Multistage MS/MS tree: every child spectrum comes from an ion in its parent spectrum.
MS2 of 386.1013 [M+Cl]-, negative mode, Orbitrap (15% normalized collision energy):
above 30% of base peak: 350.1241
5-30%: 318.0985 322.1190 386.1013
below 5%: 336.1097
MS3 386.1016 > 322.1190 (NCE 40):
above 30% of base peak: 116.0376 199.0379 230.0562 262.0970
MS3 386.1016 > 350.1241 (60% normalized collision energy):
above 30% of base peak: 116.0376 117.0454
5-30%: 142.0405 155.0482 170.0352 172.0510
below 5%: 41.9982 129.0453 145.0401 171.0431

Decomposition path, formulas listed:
C18H17ClN5O3- -(ClH)-> C18H16N5O3-
- Predicted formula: C18H17N5O3
- In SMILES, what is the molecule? c1nnnn1-c1cccc(C(=O)NC(Cc2ccccc2)C(=O)OC)c1
